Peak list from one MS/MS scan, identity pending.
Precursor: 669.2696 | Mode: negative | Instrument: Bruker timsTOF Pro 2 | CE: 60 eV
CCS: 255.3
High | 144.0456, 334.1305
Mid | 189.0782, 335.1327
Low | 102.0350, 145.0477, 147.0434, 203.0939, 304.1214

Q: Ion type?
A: [2M-H]-
Q: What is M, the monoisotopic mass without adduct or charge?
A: 335.1382
Q: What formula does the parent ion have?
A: C36H33N10O4-
Q: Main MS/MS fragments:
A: 334.1305 C18H16N5O2-, 203.0939 C10H11N4O-, 189.0782 C9H9N4O-, 144.0456 C9H6NO-, 102.0350 C7H4N-
Q: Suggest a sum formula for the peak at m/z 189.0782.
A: C9H9N4O-
Q: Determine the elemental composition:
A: C18H17N5O2
Q: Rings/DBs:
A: 13
Q: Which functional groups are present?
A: tertiary amine, nitrile, benzene ring, morpholine, pyrazole, pyrimidine
Q: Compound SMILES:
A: N#Cc1ccc(C2CN(Cc3cc(=O)n4nccc4[nH]3)CCO2)cc1
Q: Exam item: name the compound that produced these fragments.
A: 4-[4-({7-oxo-4H,7H-pyrazolo[1,5-a]pyrimidin-5-yl}methyl)morpholin-2-yl]benzonitrile
